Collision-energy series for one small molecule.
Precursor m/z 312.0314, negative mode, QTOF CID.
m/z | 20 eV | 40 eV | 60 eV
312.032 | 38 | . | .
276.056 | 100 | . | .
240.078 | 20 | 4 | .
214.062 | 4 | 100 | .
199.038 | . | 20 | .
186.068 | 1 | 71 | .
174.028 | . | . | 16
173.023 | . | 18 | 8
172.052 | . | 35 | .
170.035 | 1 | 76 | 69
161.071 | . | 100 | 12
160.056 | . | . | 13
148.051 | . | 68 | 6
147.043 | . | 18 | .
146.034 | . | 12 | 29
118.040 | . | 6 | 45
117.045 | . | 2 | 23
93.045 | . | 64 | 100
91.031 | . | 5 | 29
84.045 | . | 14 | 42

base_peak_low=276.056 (C13H11ClN3O2-); base_peak_high=93.045 (C5H5N2-)
ADDUCT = [M-H]-
FRAGMENTS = 276.056 C13H11ClN3O2-; 240.078 C13H10N3O2-; 199.038 C10H5N3O2-; 174.028 C8H4N3O2-; 170.035 C9H4N3O-; 161.071 C9H9N2O-; 148.051 C7H6N3O-; 146.034 C7H4N3O-
FORMULA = C13H13Cl2N3O2
NAME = 2-cyclopropaneamido-N-(3,3-dichloroprop-2-en-1-yl)pyridine-4-carboxamide
SMILES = O=C(NCC=C(Cl)Cl)c1ccnc(NC(=O)C2CC2)c1
